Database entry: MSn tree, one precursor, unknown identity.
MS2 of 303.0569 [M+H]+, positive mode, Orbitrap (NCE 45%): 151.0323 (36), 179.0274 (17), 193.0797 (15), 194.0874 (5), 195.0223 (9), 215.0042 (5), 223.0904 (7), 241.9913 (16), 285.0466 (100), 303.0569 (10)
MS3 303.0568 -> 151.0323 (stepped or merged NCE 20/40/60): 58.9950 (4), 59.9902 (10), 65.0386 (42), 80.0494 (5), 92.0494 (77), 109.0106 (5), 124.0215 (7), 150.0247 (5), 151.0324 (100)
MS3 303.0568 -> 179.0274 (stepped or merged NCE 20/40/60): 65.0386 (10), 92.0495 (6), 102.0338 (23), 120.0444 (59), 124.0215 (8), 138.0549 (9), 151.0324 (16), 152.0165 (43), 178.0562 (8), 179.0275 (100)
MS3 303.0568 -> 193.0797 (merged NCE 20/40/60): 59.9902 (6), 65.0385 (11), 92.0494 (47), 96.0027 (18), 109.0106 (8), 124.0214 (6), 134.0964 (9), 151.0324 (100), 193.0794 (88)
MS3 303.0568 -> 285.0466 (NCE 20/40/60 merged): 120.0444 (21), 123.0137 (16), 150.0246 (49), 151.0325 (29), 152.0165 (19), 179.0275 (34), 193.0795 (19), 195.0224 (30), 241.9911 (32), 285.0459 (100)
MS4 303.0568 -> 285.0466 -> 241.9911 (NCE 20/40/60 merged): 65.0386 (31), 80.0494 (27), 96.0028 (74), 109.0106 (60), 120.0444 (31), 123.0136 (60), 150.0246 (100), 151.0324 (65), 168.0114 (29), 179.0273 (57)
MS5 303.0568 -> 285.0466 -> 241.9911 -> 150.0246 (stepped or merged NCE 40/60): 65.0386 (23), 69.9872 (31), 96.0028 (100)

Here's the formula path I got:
C11H16N2O4PS+ -(C4H9O4P)-> C7H7N2S+
C11H16N2O4PS+ -(C3H9O3P)-> C8H7N2OS+
C11H16N2O4PS+ -(CH3O4P)-> C10H13N2S+
C11H16N2O4PS+ -(H2O)-> C11H14N2O3PS+ -(C3H7)-> C8H7N2O3PS+ -(CHO3P)-> C7H6N2S+
Question: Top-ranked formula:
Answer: C11H15N2O4PS
Question: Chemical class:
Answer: Thiazoles
Question: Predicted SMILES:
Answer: CC(C)Cc1sc(N)nc1-c1ccc(P(=O)(O)O)o1
